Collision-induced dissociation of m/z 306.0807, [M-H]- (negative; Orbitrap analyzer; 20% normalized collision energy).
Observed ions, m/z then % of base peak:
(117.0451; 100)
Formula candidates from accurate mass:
C9H16F3NO7 (+0.3 ppm), C15H15ClFN3O (-2.6 ppm), C16H13N5S (-3.9 ppm); 25 CHNOPSFCl formulas within 5 ppm
What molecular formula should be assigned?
C16H13N5S
SMILES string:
c1nc2ccccc2n1Cc1nnc(Nc2ccccc2)s1
Which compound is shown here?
5-(1H-benzimidazol-1-ylmethyl)-N-phenyl-1,3,4-thiadiazol-2-amine
